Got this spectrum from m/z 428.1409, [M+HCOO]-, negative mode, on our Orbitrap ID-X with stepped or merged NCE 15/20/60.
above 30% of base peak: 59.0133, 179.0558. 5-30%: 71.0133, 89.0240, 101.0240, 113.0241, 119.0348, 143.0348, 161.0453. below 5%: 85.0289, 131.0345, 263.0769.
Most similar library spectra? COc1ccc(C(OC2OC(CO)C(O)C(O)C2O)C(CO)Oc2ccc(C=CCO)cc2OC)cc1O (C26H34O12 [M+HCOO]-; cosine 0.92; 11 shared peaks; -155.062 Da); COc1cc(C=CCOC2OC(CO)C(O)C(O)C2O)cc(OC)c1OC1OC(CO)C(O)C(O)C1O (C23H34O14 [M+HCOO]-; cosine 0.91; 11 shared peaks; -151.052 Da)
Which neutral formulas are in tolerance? C14H25NO11 (-0.2 ppm), C10H23FN9O2PS (+2.6 ppm), C19H21N5O2S (+2.9 ppm), C11H22F5N5O2S (+3.3 ppm); 48 CHNOPSFCl formulas within 5 ppm
Which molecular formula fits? C14H25NO11
Fragment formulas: 179.0558 C6H11O6-; 161.0453 C6H9O5-; 89.0240 C3H5O3-; 71.0133 C3H3O2-; 59.0133 C2H3O2-
Peaks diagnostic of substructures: 113.0241 = hexuronic-acid or hexose ring fragment, 59.0133 = acetate or sugar cross-ring ion
Structure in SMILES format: CC(=O)NC1C(O)OC(CO)C(OC2OC(CO)C(O)C(O)C2O)C1O
What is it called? N-acetyllactosamine
